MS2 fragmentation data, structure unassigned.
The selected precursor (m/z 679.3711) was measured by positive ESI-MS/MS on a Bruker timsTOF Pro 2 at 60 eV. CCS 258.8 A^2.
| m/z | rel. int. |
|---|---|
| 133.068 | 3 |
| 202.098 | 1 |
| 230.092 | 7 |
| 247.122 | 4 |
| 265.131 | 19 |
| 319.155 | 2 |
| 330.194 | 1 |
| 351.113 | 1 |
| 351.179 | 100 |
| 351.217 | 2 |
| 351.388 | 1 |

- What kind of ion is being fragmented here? [2M+Na]+
- What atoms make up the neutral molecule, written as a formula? C18H24N4O2
- What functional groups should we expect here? amide; methoxy; benzene ring; piperidine
- Elucidated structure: COCc1n[nH]c(C2CCCCN2C(=O)c2cc(C)ccc2C)n1
